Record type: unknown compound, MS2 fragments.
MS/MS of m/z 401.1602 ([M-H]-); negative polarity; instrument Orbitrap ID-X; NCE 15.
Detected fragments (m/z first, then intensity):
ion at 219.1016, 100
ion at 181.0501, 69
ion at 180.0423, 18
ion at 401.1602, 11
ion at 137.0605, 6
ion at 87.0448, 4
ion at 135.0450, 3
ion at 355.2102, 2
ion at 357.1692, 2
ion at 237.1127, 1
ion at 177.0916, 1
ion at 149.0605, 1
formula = C22H26O7
smiles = CCCC1=CC2=C(CO1)C(=O)C(C)(OC(=O)c1c(C)cc(OC)cc1O)C(O)C2
